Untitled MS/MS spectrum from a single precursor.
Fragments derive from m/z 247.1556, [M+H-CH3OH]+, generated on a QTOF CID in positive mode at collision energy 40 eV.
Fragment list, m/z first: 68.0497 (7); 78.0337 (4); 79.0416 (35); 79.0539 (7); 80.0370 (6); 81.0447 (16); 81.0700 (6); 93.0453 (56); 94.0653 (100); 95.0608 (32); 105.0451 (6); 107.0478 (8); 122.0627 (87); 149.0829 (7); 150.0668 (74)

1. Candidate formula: C14H22N4O2
2. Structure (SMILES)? COC1(C(C)NC(=O)c2ccc(N(C)C)nn2)CCC1
